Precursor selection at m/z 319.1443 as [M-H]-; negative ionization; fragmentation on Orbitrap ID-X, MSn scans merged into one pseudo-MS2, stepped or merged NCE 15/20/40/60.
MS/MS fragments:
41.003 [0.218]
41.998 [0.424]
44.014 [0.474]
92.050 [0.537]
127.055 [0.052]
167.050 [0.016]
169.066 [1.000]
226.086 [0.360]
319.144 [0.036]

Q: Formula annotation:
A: C20H20N2O2
Q: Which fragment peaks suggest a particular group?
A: 41.998 = cyanate
Q: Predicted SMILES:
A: O=C(NCCC(O)c1cccc2ccccc12)Nc1ccccc1
